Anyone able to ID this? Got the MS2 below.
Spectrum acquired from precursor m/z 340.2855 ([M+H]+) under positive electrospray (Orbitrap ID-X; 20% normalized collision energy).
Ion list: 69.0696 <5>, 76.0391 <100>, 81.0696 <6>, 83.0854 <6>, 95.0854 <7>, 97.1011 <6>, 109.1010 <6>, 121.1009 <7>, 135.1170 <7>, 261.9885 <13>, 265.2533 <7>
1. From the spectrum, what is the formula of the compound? C20H37NO3
2. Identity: N-oleoylglycine
3. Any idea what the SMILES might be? CCCCCCCCC=CCCCCCCCC(=O)NCC(=O)O
4. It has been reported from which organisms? Homo sapiens
